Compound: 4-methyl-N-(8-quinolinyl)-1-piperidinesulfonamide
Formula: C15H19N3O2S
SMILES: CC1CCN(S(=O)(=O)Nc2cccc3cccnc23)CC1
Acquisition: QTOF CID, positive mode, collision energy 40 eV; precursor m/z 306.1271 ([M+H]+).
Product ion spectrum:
peak_list <- data.frame(masses = c(100.1129, 116.0504, 143.0610),
  heights = c(462, 184, 999))
CCS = 167.8
